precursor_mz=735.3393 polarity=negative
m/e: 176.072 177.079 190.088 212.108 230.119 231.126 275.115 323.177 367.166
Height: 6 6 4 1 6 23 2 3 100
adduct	[2M-H]-
neutral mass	368.1736
formula	C21H24N2O4
fragments	367.166 C21H23N2O4-, 230.119 C14H16NO2-, 176.072 C10H10NO2-
smiles	Cc1cc(C(=O)N2CCCC(C(=O)O)C2)cc(C)c1OCc1cccnc1
instrument	Bruker timsTOF Pro 2
collision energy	stepped 20/40/60 eV
ccs	264.1
